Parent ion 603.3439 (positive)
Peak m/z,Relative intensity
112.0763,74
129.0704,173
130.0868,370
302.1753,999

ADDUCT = [2M+H]+
NEUTRAL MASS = 301.1678
FORMULA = C18H23NO3
PRECURSOR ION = C36H47N2O6+
SMILES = c1ccc2c(c1)CC(CC(=O)N1CCC(C(=O)O)CC1)CC2
INSTRUMENT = Bruker timsTOF Pro 2
COLLISION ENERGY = 20/40/60 eV combined
CCS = 244.4
